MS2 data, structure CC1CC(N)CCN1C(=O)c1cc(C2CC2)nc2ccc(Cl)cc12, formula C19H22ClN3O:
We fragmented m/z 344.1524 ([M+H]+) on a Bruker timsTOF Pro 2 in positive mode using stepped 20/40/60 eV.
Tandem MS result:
141.0579 3 C10H7N+
162.0116 6 C9H5ClN+
167.0739 9 C12H9N+
168.0812 4 C12H10N+
176.0269 6 C10H7ClN+
202.0425 10 C12H9ClN+
203.0500 9
204.0583 58 C12H11ClN+
230.0379 8 C13H9ClNO+
232.0523 2 C13H11ClNO+
285.0794 2 C16H14ClN2O+
344.1531 100 C19H23ClN3O+
